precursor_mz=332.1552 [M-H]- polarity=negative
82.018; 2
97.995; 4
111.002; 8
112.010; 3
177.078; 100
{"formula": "C16H23N5OS", "fragments": "112.010 C4H4N2S-, 111.002 C4H3N2S-, 97.995 C3H2N2S-", "groups": "amide, tertiary amine, piperidine, pyrazole, thiazole", "smiles": "Cn1cc(CCC(=O)Nc2nc(CN3CCCCC3)cs2)cn1", "instrument": "Bruker timsTOF Pro 2", "collision_energy": "60 eV", "ccs": "187.8"}
